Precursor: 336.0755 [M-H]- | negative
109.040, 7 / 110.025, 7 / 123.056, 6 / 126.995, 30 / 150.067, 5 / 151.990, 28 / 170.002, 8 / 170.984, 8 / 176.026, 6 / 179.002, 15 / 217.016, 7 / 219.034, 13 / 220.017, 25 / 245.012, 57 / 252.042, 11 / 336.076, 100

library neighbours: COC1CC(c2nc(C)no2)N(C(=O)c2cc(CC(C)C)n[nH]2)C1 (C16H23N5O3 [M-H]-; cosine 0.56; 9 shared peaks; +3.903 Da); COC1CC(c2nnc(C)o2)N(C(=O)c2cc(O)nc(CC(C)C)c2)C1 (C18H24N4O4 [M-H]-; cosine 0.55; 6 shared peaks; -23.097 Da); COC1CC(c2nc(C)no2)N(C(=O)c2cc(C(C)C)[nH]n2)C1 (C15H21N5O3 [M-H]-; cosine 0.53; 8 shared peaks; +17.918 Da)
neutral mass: 337.0829
candidate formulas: C10H21F2NO5S2 (-0.4 ppm), C15H16ClN3O4 (-0.5 ppm), C13H15N5O4S (-5.0 ppm), C8H18F3N5O2S2 (-7.8 ppm), C10H12N9O3P (+8.0 ppm); 87 CHNOPSFCl formulas within 10 ppm
formula: C15H16ClN3O4
fragments: 245.012 C12H6ClN2O2-; 151.990 C7H3ClNO-; 126.995 C6H4ClO-
rdbe: 9
groups: amide; phenol; methoxy; benzene ring; pyrrolidine; aryl chloride
smiles: COC1CC(c2nc(C)no2)N(C(=O)c2ccc(Cl)cc2O)C1
instrument: Bruker timsTOF Pro 2
collision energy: stepped 20/40/60 eV
ccs: 179.1
